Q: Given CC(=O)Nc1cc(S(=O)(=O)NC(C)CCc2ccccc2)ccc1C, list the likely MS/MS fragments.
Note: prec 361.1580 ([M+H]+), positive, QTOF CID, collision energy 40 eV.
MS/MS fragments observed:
m/z:
77.039 79.054 91.054 106.065 107.049 120.081 148.076 170.028 176.082 212.038
height:
4 8 39 9 13 3 100 3 4 5
